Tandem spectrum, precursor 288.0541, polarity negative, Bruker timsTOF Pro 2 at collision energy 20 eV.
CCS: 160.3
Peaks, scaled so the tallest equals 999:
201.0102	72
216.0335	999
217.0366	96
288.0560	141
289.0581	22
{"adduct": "[M-H]-", "formula": "C11H15NO6S", "name": "3-(3,4-dimethoxybenzenesulfonamido)propanoic acid", "smiles": "COc1ccc(S(=O)(=O)NCCC(=O)O)cc1OC"}
